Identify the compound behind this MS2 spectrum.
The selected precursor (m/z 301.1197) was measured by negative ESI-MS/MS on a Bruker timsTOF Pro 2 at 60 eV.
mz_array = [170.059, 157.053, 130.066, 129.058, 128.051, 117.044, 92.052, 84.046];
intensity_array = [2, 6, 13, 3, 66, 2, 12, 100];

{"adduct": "[M-H]-", "formula": "C16H18N2O4", "smiles": "CC(=O)N1CCC(NC(=O)C2(C(=O)O)CC2)c2ccccc21"}
